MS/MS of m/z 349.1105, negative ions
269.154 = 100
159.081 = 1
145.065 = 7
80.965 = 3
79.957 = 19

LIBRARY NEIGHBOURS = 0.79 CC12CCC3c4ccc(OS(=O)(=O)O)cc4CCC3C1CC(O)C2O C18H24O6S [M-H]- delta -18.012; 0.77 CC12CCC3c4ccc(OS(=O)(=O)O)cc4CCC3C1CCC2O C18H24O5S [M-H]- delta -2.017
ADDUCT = [M-H]-
FORMULA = C18H22O5S
FRAGMENTS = 269.154 C18H21O2-, 79.957 O3S-
NEUTRAL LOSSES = O3S (sulfur trioxide) to 269.154
GROUPS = ketone, sulfate ester, benzene ring, steroid-type tetracycle
NAME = Estrone sulfate
SMILES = CC12CCC3c4ccc(OS(=O)(=O)O)cc4CCC3C1CCC2=O
MAIN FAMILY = Hominidae
INSTRUMENT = Orbitrap ID-X
COLLISION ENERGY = NCE 60%
